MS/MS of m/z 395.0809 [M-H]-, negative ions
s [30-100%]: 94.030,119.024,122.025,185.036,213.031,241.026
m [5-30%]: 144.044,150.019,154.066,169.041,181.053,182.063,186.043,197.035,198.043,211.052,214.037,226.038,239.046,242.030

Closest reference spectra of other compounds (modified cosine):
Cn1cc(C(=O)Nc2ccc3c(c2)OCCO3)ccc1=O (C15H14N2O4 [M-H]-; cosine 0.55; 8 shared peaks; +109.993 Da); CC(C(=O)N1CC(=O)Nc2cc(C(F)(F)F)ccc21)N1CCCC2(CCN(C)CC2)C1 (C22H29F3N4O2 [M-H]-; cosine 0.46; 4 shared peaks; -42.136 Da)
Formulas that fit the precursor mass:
C21H17ClN2O4 (+1.2 ppm), C19H16ClF3N2O2 (+7.4 ppm), C15H14F6N4S (+9.7 ppm); 214 CHNOPSFCl formulas within 10 ppm
What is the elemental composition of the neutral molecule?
C21H17ClN2O4
Tentative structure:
O=C(Nc1cccc2c1OCCO2)c1ccc(=O)n(Cc2ccccc2Cl)c1
Instrument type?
Bruker timsTOF Pro 2
Energy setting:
60 eV
Collision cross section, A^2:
200.4
